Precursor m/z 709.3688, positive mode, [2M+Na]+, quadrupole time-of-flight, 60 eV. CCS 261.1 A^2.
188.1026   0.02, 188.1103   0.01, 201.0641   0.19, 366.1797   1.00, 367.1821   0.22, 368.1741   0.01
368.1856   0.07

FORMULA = C19H25N3O3
FRAGMENTS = 366.1797 C19H25N3NaO3+; 201.0641 C9H10N2NaO2+
NAME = 5,6-diethyl-3-oxo-N-{3-[(propan-2-yloxy)methyl]phenyl}-2,3-dihydropyridazine-4-carboxamide
SMILES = CCc1c(CC)n[nH]c(=O)c1C(=O)Nc1cccc(COC(C)C)c1
